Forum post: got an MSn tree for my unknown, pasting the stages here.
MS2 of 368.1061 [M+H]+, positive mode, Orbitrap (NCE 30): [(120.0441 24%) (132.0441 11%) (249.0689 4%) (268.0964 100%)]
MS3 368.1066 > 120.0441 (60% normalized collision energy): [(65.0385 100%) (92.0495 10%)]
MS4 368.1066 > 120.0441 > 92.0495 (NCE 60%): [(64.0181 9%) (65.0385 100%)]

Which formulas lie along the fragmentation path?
C19H18N3O3S+ -(C12H12N2O2S)-> C7H6NO+ -(CO)-> C6H6N+
- Formula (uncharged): C19H17N3O3S
- Any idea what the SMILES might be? COc1cccc(C=Nc2ccccc2C(=O)Nc2nccs2)c1OC
- Molecule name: 2-[(2,3-dimethoxybenzylidene)amino]-N-(1,3-thiazol-2-yl)benzamide
